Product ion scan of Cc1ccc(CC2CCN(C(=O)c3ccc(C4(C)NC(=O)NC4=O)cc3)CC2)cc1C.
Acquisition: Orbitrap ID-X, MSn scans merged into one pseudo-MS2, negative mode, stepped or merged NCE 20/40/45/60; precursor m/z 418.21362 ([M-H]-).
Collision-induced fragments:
    41.99805, 221
    186.09215, 24
    304.17012, 26
    306.18567, 40
    418.21343, 1000
